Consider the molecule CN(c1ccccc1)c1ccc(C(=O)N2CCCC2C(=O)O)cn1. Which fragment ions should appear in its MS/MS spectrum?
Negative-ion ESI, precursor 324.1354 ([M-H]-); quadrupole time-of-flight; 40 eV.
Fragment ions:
low abundance (up to 5%)	278.1299 [C17H16N3O-],235.0749,234.0671 [C14H8N3O-],252.1151 [C15H14N3O-],264.1141 [C16H14N3O-],145.0767 [C9H9N2-],96.0457 [C5H6NO-]
less abundant (5 to 30%)	250.0987 [C15H12N3O-],173.0727 [C10H9N2O-],145.0403 [C8H5N2O-]
abundant (over 30%)	106.0667 [C7H8N-],183.0929 [C12H11N2-]
Ion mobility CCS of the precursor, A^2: 186.4
